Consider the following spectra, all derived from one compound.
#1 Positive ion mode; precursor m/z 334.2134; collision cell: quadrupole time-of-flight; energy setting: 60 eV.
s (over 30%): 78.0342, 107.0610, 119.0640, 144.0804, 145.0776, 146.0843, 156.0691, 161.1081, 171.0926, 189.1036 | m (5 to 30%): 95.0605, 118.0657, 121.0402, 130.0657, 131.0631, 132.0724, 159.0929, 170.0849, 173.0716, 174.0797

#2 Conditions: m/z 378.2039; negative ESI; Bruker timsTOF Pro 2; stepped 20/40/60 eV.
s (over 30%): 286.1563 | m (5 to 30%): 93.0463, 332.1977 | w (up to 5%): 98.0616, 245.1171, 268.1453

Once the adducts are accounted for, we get 333.2061 from 334.2134 as [M+H]+; 333.2057 from 378.2039 as [M+HCOO]-.
Predicted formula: C18H27N3O3
What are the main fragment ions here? from the [M+HCOO]- precursor, 332.1977 C18H26N3O3-, 286.1563 C16H20N3O2-, 93.0463 C5H5N2-
Proposed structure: CCOC1CC(O)(CNC(=O)C2CN(c3ccccn3)CC2C)C1
What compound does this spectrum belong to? (3S,4S)-N-[(3-ethoxy-1-hydroxycyclobutyl)methyl]-4-methyl-1-(pyridin-2-yl)pyrrolidine-3-carboxamide
